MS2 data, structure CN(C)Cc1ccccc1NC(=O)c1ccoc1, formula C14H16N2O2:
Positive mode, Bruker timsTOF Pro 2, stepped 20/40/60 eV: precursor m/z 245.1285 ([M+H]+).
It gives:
strong (>30%): 95.0129 [C5H3O2+] 132.0447 [C8H6NO+] 200.0709 [C12H10NO2+]
medium (5-30%): 77.0385 [C6H5+] 104.0500 [C7H6N+] 172.0760 [C11H10NO+] 245.1285 [C14H17N2O2+]
weak (<5%): 154.0651 [C11H8N+]
Ion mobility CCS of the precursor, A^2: 152.8
